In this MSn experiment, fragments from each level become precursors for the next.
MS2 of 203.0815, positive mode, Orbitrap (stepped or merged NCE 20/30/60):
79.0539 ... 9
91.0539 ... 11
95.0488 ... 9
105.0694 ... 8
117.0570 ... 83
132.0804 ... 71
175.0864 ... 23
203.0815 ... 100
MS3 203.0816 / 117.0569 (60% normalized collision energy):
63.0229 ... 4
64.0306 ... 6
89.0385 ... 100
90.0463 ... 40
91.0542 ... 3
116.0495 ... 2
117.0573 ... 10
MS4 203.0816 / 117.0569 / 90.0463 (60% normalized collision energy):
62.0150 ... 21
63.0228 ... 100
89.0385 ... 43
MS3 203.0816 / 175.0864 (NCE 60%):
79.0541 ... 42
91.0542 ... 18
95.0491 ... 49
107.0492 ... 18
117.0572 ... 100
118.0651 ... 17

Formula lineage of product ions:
C11H11N2O2+, minus C3H4NO2 gives C8H7N+, minus CHN gives C7H6+
C11H11N2O2+, minus CO gives C10H11N2O+
{"adduct": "[M+H-H2O]+", "formula": "C11H12N2O3", "smiles": "Cc1c(C(=O)O)cccc1N1CCNC1=O", "name": "2-methyl-3-(2-oxoimidazolidin-1-yl)benzoic acid"}
